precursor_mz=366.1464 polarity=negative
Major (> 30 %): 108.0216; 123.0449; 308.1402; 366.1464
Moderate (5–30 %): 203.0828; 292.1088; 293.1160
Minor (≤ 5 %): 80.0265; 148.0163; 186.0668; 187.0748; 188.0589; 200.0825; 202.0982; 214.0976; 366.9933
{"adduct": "[M-H]-", "candidate_formulas": "C20H21N3O4 (+1.3 ppm), C8H21F4N9OS (+3.0 ppm), C17H31ClFNS2 (-9.2 ppm); 77 CHNOPSFCl formulas within 10 ppm", "formula": "C20H21N3O4", "smiles": "COc1cccc(OCC(=O)Nc2cc(-c3cccc(OC)c3)nn2C)c1", "instrument": "Bruker timsTOF Pro 2", "collision_energy": "stepped 20/40/60 eV", "ccs": "196.4"}
